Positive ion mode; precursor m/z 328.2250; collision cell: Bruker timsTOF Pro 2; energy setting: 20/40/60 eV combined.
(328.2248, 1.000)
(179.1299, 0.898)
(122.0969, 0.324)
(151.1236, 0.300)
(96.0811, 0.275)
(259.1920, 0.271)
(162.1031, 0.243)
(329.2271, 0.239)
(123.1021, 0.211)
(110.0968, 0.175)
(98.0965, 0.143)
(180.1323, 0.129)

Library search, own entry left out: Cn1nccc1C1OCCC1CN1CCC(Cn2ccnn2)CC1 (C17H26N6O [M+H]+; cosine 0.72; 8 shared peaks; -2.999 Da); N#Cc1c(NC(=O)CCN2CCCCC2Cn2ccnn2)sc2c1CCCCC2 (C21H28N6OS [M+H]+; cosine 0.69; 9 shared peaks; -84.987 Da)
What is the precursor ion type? [M+H]+
Candidate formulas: C17H25N7 (+1.8 ppm), C16H30ClN5 (-3.8 ppm), C11H27F2N7O2 (-5.2 ppm); 18 CHNOPSFCl formulas within 10 ppm
What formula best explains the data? C17H25N7
Which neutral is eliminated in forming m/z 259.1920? C2H3N3
Degrees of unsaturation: 9
Compound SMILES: c1cn(CC2CCCCN2Cc2nnc(C3CC3)n2C2CC2)nn1
